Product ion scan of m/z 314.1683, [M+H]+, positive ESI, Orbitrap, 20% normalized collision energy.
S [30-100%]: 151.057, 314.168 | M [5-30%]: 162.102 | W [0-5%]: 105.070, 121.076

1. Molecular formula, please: C18H23N3S
2. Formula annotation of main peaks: 162.102 C9H12N3+; 151.057 C9H11S+
3. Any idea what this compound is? 1-(PYRIDIN-2-YL)-4-[(4,5,6,7-TETRAHYDRO-1-BENZOTHIOPHEN-3-YL)METHYL]PIPERAZINE
4. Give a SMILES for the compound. c1ccc(N2CCN(Cc3csc4c3CCCC4)CC2)nc1
